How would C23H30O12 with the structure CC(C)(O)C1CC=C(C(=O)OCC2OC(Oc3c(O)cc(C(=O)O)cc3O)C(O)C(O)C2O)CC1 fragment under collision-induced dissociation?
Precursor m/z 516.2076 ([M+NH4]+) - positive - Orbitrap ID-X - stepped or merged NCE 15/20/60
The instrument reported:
329.160 5
314.066 6
311.149 100
293.139 14
269.045 4
167.107 32
149.096 55
121.101 22
111.044 3
109.028 4
97.028 4
93.070 30
81.070 6
81.033 10
79.054 10
69.033 4
